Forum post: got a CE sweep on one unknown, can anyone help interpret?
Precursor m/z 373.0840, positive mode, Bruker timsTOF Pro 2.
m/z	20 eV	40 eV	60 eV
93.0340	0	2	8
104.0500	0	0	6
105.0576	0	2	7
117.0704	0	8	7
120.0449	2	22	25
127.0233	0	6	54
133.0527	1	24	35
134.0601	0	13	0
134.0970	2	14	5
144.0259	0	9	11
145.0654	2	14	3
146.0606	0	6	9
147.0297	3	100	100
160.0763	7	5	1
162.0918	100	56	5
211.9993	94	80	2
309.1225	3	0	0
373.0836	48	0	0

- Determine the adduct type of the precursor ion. [M+H]+
- Key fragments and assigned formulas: 211.9993 C6H5F3NO2S+, 162.0918 C10H12NO+, 134.0970 C9H12N+, 134.0601 C8H8NO+, 133.0527 C8H7NO+, 120.0449 C7H6NO+
- Formula: C16H15F3N2O3S
- Structure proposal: CCC1CN(S(=O)(=O)c2ccc(C(F)(F)F)nc2)c2ccccc2O1
- Name: 2-ethyl-4-{[6-(trifluoromethyl)pyridin-3-yl]sulfonyl}-3,4-dihydro-2H-1,4-benzoxazine
